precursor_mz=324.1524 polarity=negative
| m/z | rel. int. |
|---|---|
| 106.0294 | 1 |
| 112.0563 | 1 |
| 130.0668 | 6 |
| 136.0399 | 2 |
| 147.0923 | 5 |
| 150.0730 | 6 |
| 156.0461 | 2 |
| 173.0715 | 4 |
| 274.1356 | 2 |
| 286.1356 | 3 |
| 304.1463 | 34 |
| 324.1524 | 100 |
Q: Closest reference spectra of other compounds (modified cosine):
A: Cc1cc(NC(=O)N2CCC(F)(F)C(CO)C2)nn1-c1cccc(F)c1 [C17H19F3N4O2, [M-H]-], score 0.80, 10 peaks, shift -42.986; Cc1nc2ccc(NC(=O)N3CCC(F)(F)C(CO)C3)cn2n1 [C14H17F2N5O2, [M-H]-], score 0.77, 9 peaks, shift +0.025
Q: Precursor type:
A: [M-H]-
Q: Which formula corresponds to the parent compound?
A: C16H21F2N3O2
Q: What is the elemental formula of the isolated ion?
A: C16H20F2N3O2-
Q: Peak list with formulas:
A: 304.1463 C16H19FN3O2-, 147.0923 C9H11N2-, 130.0668 C6H9FNO-
Q: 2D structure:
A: O=C(Nc1cnc2c(c1)CCCC2)N1CCC(F)(F)C(CO)C1
Q: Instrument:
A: Orbitrap ID-X
Q: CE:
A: 20% (normalized)
